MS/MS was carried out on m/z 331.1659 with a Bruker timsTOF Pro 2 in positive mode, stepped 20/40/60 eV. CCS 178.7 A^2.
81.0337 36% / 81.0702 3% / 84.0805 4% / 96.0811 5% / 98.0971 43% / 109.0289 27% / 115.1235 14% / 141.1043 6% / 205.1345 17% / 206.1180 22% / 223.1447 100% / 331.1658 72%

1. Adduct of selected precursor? [M+H]+
2. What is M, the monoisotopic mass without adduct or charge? 330.1580
3. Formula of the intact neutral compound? C18H22N2O4
4. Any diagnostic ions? 84.0805 = tetrahydropyridinium (piperidine type)
5. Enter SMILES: O=C(Cc1ccoc1)NCC1CCCN(C(=O)Cc2ccoc2)C1
